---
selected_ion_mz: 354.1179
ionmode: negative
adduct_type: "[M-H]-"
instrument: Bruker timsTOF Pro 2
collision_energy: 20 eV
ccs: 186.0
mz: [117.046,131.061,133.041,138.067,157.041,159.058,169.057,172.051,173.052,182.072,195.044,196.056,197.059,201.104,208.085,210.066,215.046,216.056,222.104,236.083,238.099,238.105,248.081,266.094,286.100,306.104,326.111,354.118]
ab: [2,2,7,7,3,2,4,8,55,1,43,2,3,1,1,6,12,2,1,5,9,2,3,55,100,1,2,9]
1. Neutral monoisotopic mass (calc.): 355.1256
2. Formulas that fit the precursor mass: C13H27ClN3O2PS (+0.5 ppm), C15H16F3N5O2 (-1.2 ppm), C12H22F5NO3S (+3.2 ppm), C10H19F6N5S (-3.8 ppm); 75 CHNOPSFCl formulas within 10 ppm
3. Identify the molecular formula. C15H16F3N5O2
4. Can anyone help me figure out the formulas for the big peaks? 215.046 C9H6F3N2O-; 210.066 C12H8N3O-; 172.051 C9H6N3O-; 138.067 C6H8N3O-; 133.041 C7H5N2O-
5. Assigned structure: O=C(Nc1ccccc1NCC(F)(F)F)c1cn(C2CCOC2)nn1
